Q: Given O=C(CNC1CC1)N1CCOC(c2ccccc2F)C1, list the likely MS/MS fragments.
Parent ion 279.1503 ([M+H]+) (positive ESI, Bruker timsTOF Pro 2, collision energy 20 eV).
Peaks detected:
70.0654 20 C4H8N+
141.1026 12 C7H13N2O+
164.0875 13 C10H11FN+
182.0981 59 C10H13FNO+
194.0978 13 C11H13FNO+
261.1399 9 C15H18FN2O+
279.1510 100 C15H20FN2O2+
CCS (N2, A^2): 168.3
